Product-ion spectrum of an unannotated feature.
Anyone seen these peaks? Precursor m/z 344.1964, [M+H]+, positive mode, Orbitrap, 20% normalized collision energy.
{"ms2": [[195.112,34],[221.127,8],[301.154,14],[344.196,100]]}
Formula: C19H25N3O3
Groups: amide, methoxy, aniline nitrogen, benzene ring, piperazine
Smiles: COc1ccccc1N1CCN(C(=O)c2nc(C(C)C)oc2C)CC1
Name: 1-(2-METHOXYPHENYL)-4-[5-METHYL-2-(PROPAN-2-YL)-1,3-OXAZOLE-4-CARBONYL]PIPERAZINE
